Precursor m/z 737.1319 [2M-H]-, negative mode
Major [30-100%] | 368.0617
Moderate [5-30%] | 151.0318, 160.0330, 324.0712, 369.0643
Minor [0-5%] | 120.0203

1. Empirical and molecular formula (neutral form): C16H14ClF2N3O3
2. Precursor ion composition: C32H27Cl2F4N6O6-
3. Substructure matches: carboxylic acid, amide, benzene ring, pyrrolidine, pyrazole, aryl chloride
4. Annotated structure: O=C(O)C1CN(C(=O)c2cnn(C(F)F)c2)CC1c1ccc(Cl)cc1
5. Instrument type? Bruker timsTOF Pro 2
6. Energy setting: 40 eV
7. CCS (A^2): 258.2
